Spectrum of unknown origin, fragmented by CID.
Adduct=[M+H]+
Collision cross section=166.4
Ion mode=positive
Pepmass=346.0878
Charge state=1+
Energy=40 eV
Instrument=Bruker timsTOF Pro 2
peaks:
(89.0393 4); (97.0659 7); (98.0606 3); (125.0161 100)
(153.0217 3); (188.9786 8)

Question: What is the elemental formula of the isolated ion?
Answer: C15H21ClNO4S+
Question: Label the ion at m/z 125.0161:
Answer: C7H6Cl+
Question: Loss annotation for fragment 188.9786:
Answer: C8H15NO2
Question: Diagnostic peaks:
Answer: 125.0161 = chlorobenzyl
Question: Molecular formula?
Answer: C15H20ClNO4S
Question: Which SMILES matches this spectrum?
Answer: Cc1cccc(Cl)c1S(=O)(=O)N1CCOC2(CCCOC2)C1
